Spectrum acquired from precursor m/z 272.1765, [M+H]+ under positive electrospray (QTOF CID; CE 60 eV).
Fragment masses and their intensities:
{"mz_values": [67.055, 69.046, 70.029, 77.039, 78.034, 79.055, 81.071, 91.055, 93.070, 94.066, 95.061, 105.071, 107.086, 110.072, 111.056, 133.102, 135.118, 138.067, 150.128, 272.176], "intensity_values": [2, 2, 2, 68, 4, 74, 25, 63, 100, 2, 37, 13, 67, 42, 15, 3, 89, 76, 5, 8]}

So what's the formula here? C16H21N3O. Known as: N-(adamantan-1-yl)-2-methylpyrimidine-4-carboxamide. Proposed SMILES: Cc1nccc(C(=O)NC23CC4CC(CC(C4)C2)C3)n1.
